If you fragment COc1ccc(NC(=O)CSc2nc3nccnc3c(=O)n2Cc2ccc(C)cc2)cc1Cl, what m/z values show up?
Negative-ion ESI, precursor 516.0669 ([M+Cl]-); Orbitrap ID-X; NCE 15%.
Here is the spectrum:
267.088:1.00
406.107:0.40
480.090:0.71 <C23H19ClN5O3S->
